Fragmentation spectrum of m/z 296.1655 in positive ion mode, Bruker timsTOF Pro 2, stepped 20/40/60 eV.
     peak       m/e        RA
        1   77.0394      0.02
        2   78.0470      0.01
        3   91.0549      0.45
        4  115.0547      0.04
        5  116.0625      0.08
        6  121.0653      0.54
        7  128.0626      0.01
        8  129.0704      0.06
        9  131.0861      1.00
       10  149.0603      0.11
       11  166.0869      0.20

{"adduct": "[M+H]+", "neutral_mass": "295.1572", "precursor_ion": "C19H22NO2+", "fragments": "131.0861 C10H11+, 121.0653 C8H9O+, 91.0549 C7H7+", "diagnostic_ions": "91.0549 = benzyl/tropylium, 77.0394 = phenyl", "formula": "C19H21NO2", "rdbe": "10", "groups": "amide; methoxy; benzene ring", "smiles": "COc1cccc(CC(=O)NC2CCCc3ccccc32)c1"}
